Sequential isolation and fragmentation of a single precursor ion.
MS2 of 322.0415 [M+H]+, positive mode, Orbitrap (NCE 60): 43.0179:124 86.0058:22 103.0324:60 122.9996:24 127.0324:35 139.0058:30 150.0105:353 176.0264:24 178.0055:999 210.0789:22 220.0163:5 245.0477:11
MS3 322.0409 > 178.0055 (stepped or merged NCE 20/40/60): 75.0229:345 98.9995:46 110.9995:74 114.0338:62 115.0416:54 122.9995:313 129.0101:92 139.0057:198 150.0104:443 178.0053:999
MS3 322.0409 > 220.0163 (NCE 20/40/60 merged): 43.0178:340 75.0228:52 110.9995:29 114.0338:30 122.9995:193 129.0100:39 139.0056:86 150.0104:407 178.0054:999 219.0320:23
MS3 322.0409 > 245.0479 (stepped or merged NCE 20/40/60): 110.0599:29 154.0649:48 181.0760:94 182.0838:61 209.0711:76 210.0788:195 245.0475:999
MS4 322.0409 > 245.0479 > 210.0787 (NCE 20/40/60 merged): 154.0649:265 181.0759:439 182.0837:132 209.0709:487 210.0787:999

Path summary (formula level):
C14H13ClN3O2S+ -(C5H8N2OS)-> C9H5ClNO+
C14H13ClN3O2S+ -(C3H6N2S)-> C11H7ClNO2+
FORMULA: C14H12ClN3O2S
SMILES: n1oc(C)c(C(=O)NC2=NCCS2)c1-c1ccccc1Cl
